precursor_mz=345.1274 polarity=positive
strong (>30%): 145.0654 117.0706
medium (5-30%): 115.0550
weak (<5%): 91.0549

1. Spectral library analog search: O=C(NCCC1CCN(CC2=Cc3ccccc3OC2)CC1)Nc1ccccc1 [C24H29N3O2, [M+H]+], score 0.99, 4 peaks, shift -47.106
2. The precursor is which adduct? [M+H]+
3. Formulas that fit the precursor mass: C18H18ClFN4 (-0.8 ppm), C18H20N2O3S (+1.9 ppm), C11H14F6N6 (+5.0 ppm), C10H17ClN10O2 (-6.8 ppm); 81 CHNOPSFCl formulas within 10 ppm
4. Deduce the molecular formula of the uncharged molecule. C18H20N2O3S
5. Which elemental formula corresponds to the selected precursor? C18H21N2O3S+
6. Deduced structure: Cc1ccc(NS(C)(=O)=O)c(NC(=O)c2cccc3c2CCC3)c1
7. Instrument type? Bruker timsTOF Pro 2
8. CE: 40 eV
9. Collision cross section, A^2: 253.3
